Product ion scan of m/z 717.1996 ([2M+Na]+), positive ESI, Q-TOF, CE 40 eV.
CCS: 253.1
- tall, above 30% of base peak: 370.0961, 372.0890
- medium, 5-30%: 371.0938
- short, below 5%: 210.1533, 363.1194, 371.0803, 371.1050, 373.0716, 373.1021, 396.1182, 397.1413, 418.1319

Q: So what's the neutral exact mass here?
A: 347.1037
Q: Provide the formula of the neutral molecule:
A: C17H18ClN3O3
